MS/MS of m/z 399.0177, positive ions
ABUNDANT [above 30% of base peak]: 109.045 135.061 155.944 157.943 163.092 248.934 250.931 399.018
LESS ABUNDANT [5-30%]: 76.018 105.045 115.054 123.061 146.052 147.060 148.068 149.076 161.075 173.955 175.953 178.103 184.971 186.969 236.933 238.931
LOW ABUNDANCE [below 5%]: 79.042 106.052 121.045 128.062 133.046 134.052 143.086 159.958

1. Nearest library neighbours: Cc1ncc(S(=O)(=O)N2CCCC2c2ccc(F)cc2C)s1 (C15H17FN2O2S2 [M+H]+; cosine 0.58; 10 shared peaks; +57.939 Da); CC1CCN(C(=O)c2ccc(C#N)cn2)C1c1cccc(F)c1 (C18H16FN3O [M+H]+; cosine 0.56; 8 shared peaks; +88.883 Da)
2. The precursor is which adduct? [M+H]+
3. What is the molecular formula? C16H16BrFN2O2S
4. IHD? 9
5. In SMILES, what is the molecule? CC1(c2ccc(F)cc2)CCN(S(=O)(=O)c2ncccc2Br)C1
6. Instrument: Bruker timsTOF Pro 2
7. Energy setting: stepped 20/40/60 eV
8. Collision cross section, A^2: 171.3
